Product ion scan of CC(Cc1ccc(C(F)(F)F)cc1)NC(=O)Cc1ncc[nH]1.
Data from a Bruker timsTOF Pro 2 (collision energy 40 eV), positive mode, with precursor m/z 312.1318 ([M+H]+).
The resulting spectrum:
(81.045, 385);(108.056, 94);(109.041, 189);(126.067, 35);(152.083, 41);(159.042, 999);(167.067, 131)
Collision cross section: 164.5
